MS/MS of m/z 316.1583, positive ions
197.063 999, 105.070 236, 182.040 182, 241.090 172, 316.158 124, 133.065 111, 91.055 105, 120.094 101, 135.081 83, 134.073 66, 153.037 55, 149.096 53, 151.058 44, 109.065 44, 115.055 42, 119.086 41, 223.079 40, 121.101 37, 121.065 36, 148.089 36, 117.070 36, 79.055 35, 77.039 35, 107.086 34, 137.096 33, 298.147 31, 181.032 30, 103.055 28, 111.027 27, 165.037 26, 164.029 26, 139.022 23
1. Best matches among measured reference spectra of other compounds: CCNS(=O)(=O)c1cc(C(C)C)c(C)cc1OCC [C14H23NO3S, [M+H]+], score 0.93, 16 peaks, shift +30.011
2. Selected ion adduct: [M+H]+
3. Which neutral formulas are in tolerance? C12H26FNO5S (-1.7 ppm), C15H25NO4S (+1.9 ppm), C9H26N5O3PS (+5.2 ppm); 31 CHNOPSFCl formulas within 10 ppm
4. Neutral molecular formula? C15H25NO4S
5. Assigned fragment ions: 197.063 C10H13O2S+, 182.040 C9H10O2S+, 105.070 C8H9+
6. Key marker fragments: 91.055 = benzyl/tropylium
7. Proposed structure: CCOc1cc(C)c(C(C)C)cc1S(=O)(=O)NCCCO
8. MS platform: Bruker timsTOF Pro 2
9. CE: stepped 20/40/60 eV
10. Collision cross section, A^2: 175.3
